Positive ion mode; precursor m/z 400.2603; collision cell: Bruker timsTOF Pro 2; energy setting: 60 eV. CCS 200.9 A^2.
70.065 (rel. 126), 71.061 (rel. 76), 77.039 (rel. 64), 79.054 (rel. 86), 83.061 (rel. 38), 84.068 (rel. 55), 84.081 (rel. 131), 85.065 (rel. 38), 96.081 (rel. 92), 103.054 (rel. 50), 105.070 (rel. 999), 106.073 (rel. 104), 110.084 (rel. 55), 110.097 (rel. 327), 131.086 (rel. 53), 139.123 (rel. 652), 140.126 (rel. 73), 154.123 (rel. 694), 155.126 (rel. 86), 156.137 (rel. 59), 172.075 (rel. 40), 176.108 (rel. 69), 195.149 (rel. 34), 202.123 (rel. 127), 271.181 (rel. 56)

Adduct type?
[M+H]+
Formula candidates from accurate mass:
C23H33N3O3 (+2.1 ppm), C16H38N3O6P (+8.0 ppm), C19H37N5S2 (+10.0 ppm); 46 CHNOPSFCl formulas within 10 ppm
Which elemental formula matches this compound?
C23H33N3O3
Top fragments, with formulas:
154.123 C9H16NO+; 139.123 C8H15N2+; 105.070 C8H9+
Structure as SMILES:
Cc1ccc(CC(=O)N2CCN(C3CCCN(C4CCOCC4)C3=O)CC2)cc1
